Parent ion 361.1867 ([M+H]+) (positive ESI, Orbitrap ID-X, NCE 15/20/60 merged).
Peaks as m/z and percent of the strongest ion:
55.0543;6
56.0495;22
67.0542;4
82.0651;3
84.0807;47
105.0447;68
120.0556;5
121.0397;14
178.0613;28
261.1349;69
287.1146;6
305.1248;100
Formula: C18H24N4O4. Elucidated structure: O(C(=O)N1CCC(OCc2nc(-c3ccncc3)no2)CC1)C(C)(C)C.
